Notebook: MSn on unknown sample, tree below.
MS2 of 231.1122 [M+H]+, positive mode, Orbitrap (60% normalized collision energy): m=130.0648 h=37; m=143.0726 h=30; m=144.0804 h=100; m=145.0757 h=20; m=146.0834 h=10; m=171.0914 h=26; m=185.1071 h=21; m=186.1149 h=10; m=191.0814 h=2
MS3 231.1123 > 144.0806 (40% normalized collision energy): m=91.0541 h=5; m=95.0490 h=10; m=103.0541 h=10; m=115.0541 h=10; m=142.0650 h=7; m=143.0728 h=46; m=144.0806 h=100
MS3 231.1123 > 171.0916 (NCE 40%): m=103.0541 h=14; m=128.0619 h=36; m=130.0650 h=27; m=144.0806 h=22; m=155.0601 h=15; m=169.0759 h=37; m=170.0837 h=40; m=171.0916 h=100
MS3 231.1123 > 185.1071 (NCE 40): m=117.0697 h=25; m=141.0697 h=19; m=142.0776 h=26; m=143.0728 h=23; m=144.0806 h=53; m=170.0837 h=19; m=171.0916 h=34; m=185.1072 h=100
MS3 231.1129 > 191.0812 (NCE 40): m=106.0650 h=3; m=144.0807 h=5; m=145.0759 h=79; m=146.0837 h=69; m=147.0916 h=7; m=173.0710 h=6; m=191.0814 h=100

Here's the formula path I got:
C13H15N2O2+ -(C2H4O2)-> C11H11N2+
C13H15N2O2+ -(CH2O2)-> C12H13N2+
C13H15N2O2+ -(C3H4)-> C10H11N2O2+
FORMULA	C13H14N2O2
SMILES	Cc1cc(C)n(-c2ccc(CC(=O)O)cc2)n1
